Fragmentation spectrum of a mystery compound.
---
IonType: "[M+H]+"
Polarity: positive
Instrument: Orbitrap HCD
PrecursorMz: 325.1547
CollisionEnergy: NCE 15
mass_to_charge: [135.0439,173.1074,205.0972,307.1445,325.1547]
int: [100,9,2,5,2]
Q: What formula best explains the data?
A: C19H20N2O3
Q: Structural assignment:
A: CCC1=NN(C(=O)c2ccc(OC)cc2)C(O)(c2ccccc2)C1
